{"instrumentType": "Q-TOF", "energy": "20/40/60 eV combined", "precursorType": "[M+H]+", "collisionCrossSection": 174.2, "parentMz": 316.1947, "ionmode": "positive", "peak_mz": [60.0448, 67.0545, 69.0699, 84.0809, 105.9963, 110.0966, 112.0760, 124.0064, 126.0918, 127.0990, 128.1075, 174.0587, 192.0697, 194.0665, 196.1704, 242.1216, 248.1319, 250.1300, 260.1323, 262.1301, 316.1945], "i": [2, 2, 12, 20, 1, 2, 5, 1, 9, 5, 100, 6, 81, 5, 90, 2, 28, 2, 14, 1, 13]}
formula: C16H29NO3S
smiles: CC(C)(C)S(=O)(=O)CC(=O)N(C1CCCC1)C1CCCC1
